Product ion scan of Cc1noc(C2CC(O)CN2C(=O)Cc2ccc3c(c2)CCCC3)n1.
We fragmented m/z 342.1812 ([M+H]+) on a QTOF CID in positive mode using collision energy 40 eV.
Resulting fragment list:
High, over 30%: 86.0610, 145.1021 | Mid, 5 to 30%: 117.0703 | Low, up to 5%: 105.0704, 130.0786
Ion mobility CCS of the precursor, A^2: 184.0
